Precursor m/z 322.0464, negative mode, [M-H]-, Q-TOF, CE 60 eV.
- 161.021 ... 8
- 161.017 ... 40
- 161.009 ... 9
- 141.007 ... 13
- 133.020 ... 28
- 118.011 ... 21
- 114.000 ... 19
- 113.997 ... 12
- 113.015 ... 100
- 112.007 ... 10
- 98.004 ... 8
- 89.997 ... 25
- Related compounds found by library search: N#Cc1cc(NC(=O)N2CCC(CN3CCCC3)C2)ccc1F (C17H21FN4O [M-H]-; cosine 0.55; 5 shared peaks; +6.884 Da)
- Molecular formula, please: C17H10FN3OS
- Main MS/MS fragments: 161.017 C8H2FN2O-; 133.020 C7H2FN2-; 118.011 C7HFN-; 114.000 C4H4NOS-; 113.015 C7HN2-
- Output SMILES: N#Cc1cc(F)ccc1NC(=O)c1cnc(-c2ccccc2)s1
